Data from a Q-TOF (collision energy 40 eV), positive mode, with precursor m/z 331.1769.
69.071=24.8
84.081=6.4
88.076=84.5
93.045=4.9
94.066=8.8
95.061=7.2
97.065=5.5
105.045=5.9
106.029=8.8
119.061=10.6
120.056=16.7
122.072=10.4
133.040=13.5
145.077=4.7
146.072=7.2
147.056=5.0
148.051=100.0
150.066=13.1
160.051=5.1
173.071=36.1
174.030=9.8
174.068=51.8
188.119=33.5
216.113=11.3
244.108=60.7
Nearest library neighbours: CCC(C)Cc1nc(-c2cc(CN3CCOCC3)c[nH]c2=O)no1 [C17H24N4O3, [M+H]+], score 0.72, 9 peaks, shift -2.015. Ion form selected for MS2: [M+H]+. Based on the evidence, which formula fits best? C17H22N4O3. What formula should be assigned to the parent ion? C17H23N4O3+. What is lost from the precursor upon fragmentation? C4H9NO (morpholine) to 244.108. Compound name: 3-[5-(1-cyclopropylethyl)-1,2,4-oxadiazol-3-yl]-5-[(morpholin-4-yl)methyl]-1,2-dihydropyridin-2-one. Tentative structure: C1COCCN1Cc1c[nH]c(=O)c(-c2noc(C(C)C3CC3)n2)c1.
